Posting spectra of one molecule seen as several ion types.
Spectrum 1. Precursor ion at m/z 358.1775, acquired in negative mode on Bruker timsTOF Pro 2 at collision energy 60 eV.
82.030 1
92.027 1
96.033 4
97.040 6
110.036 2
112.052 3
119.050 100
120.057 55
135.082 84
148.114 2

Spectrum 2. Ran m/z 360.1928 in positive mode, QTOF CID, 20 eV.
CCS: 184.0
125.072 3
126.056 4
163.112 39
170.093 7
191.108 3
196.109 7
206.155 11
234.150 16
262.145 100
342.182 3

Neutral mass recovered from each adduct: 359.1848 from 358.1775 as [M-H]-; 359.1855 from 360.1928 as [M+H]+.
Formula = C19H25N3O4
Fragments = from the [M-H]- precursor, 135.082 C9H11O-; 120.057 C6H6N3-; 119.050 C8H7O-; 97.040 C4H5N2O-; 96.033 C4H4N2O-
Name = N-methyl-N-{[(5-methyl-1,2-oxazol-3-yl)carbamoyl]methyl}-2-[3-(propan-2-yl)phenoxy]propanamide
Smiles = Cc1cc(NC(=O)CN(C)C(=O)C(C)Oc2cccc(C(C)C)c2)no1
